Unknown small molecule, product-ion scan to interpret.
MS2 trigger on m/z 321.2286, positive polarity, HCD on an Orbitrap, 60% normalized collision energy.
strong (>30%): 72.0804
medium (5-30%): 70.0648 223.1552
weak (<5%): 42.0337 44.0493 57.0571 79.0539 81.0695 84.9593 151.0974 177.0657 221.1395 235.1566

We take [M+H]+, so the intact neutral weighs 321.2286 - 1.0073 = 320.2213 Da.
formula_candidates=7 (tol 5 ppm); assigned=C17H28N4O2; error=+0.3 ppm; rdbe=6
Interpreting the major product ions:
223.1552 C11H19N4O+, loss of C6H10O
81.0695 C6H9+, loss of C11H20N4O2
72.0804 C4H10N+, loss of C13H19N3O2
70.0648 C4H8N+, loss of C13H21N3O2; pyrrolinium (proline/pyrrolidine immonium)
44.0493 C2H6N+, loss of C15H23N3O2
Annotated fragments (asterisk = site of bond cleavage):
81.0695 *CCCC(*)(C)C
72.0804 *CCN(C)C
70.0648 *CCN(C)C
So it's CN(C)CCOc1cc(CNC(=O)N2CCCC2(C)C)ccn1, which fits C17H28N4O2.
